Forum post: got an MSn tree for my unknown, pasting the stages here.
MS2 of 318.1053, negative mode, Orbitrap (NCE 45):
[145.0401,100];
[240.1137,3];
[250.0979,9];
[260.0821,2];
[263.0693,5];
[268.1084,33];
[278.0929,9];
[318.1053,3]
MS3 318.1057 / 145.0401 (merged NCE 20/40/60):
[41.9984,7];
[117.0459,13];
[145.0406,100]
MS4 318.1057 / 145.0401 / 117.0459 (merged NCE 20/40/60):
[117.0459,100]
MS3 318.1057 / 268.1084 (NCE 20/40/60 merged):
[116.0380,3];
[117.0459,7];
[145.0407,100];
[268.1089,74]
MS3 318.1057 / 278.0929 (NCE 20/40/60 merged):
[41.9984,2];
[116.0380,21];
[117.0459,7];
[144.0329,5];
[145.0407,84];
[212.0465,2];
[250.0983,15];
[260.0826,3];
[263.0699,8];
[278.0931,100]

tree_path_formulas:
C16H14F2N3O2-, minus C8H9F2NO gives C8H5N2O-, minus CO gives C7H5N2-
C16H14F2N3O2-, minus CF2 gives C15H14N3O2-
C16H14F2N3O2-, minus F2H2 gives C16H12N3O2-
ADDUCT	[M-H]-
FORMULA	C16H15F2N3O2
SMILES	O=C(c1cc2ccncc2c(=O)[nH]1)N1CCC2(CC1)CC2(F)F
